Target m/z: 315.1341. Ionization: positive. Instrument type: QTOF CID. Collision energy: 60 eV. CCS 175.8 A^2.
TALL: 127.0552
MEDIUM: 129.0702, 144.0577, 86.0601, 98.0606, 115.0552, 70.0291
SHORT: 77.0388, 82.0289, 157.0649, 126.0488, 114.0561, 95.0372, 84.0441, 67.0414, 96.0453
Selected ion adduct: [M+H]+. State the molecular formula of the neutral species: C17H18N2O4. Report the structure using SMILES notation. NC(=O)C1CN(C(=O)COc2ccc3ccccc3c2)CCO1. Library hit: 4-[2-(naphthalen-2-yloxy)acetyl]morpholine-2-carboxamide.
